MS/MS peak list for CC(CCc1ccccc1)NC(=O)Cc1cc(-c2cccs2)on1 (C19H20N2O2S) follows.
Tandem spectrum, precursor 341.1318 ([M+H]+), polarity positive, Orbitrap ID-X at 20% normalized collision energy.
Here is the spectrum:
91.0541 377
133.1010 109
150.1275 50
182.0270 20
191.0272 67
192.0112 357
209.0379 999
341.1314 601
